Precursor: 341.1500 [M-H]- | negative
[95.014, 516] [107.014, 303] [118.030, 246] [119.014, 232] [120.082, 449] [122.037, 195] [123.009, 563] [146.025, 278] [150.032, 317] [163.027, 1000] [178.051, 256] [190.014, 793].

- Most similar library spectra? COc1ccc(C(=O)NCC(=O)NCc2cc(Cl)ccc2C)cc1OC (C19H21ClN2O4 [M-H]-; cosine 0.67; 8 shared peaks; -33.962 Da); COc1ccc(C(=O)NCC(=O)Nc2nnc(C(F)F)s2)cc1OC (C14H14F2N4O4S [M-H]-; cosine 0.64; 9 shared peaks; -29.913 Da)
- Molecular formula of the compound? C19H22N2O4
- Precursor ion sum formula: C19H21N2O4-
- Fragmentation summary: 178.051 C9H8NO3-; 163.027 C8H5NO3-; 150.032 C8H6O3-; 146.025 C8H4NO2-; 122.037 C7H6O2-; 120.082 C8H10N-; 119.014 C7H3O2-; 118.030 C7H4NO-
- Suggested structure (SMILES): COc1ccc(C(=O)NCC(=O)Nc2cc(C)cc(C)c2)cc1OC
- MS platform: Orbitrap ID-X, MSn scans merged into one pseudo-MS2
- Energy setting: NCE 20/30/40/45/60 merged
